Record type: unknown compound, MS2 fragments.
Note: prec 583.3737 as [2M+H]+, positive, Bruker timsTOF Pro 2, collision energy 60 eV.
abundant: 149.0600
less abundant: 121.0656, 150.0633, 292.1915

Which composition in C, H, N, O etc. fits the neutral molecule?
C17H25NO3
SMILES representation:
C1CN(C(=O)c2cccc(OCC)c2)C(CC(C)C)CO1
Give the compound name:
(3S)-4-(3-ethoxybenzoyl)-3-(2-methylpropyl)morpholine
